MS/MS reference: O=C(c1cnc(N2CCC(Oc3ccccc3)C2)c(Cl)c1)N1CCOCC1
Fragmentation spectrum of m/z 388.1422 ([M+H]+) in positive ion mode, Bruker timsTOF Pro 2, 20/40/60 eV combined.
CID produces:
(114.0555, 10) C5H8NO2+,(173.0713, 7) C10H9N2O+,(180.0365, 4),(181.0172, 5) C8H6ClN2O+,(207.0323, 6) C10H8ClN2O+,(209.0478, 14) C10H10ClN2O+,(254.0694, 5) C11H13ClN3O2+,(266.0695, 8) C12H13ClN3O2+,(279.0774, 4),(294.1011, 100) C14H17ClN3O2+,(301.0744, 4) C16H14ClN2O2+,(388.1430, 86) C20H23ClN3O3+
CCS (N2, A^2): 198.2
